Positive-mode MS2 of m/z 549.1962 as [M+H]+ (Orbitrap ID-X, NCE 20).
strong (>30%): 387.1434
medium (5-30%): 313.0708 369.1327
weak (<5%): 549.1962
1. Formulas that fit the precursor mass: C13H35ClF2N10O5S2 (-0.1 ppm), C27H32O12 (-0.8 ppm), C23H32Cl2F2N6O3 (+1.5 ppm), C16H25F5N10O6 (+1.9 ppm), C24H32F4N4O2S2 (-2.5 ppm); 280 CHNOPSFCl formulas within 5 ppm
2. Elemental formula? C27H32O12
3. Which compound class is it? Flavonoids
4. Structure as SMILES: COc1ccc(-c2oc3c(CCC(C)(C)O)c(OC4OC(CO)C(O)C(O)C4O)cc(O)c3c(=O)c2O)cc1
5. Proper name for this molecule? Maohuoside A
